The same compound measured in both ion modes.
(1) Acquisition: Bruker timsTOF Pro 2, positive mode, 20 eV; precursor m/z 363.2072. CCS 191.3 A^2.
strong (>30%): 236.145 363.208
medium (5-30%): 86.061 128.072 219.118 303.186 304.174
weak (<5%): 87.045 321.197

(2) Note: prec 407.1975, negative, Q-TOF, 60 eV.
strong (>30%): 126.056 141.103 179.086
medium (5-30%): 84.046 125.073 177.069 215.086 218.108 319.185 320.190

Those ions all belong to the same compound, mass 362.1999 from 363.2072 as [M+H]+; 362.1993 from 407.1975 as [M+HCOO]-.
formula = C23H26N2O2
fragments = from the [M+H]+ precursor, 303.186 C21H23N2+; 236.145 C17H18N+; 219.118 C17H15+; 128.072 C6H10NO2+; 86.061 C4H8NO+
name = 4-acetamido-N-({tetracyclo[6.6.2.0^{2,7}.0^{9,14}]hexadeca-2,4,6,9,11,13-hexaen-15-yl}methyl)butanamide
smiles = CC(=O)NCCCC(=O)NCC1CC2c3ccccc3C1c1ccccc12
